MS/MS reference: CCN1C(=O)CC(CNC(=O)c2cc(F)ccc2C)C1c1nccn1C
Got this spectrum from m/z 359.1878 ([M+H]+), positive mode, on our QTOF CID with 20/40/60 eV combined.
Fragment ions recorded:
minor: 133.0772. moderate: 83.0616, 96.0455, 109.0458, 121.0768, 137.0409, 149.0721, 194.1297, 206.1298, 314.1307. major: 124.0767, 359.1884.
Ion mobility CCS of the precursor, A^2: 186.0
